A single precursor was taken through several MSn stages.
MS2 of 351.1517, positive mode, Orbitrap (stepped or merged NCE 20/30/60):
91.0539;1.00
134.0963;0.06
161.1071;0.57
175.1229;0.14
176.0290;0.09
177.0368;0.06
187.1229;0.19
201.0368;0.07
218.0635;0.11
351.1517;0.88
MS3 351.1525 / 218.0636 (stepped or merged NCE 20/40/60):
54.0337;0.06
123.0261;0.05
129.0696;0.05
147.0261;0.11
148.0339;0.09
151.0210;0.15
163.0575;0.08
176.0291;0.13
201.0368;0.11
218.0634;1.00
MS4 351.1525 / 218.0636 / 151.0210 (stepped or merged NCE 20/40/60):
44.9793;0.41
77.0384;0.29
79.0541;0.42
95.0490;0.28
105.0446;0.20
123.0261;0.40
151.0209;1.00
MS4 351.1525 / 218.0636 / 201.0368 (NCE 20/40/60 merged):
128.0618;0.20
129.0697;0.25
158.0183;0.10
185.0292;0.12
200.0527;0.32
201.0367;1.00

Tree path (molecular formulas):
C21H23N2OS+, minus C9H11N gives C12H12NOS+, minus H3N gives C12H9OS+
1. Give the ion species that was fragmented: [M+H]+
2. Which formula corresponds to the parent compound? C21H22N2OS
3. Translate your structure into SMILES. C1CN(c2csc3ccc(C)cc3c2=O)CCN1Cc1ccccc1
